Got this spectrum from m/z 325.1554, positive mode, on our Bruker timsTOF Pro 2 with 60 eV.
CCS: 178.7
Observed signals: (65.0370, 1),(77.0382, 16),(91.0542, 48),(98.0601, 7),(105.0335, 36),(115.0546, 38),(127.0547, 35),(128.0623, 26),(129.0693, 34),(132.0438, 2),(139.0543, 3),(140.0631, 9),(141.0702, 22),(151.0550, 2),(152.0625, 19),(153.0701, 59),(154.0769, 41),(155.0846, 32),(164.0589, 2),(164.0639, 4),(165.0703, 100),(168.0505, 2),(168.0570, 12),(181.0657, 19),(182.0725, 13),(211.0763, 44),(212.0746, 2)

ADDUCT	[M+H]+
FORMULA	C19H20N2O3
SMILES	O=C1CCC(NC(=O)c2cc(Cc3ccccc3)ccc2O)CN1
